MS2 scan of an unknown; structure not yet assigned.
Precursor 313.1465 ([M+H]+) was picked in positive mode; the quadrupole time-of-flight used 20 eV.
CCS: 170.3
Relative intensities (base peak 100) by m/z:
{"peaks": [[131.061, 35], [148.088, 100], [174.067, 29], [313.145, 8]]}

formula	C17H17FN4O
smiles	O=C(NCCc1ccccc1F)NCc1cn2ccccc2n1
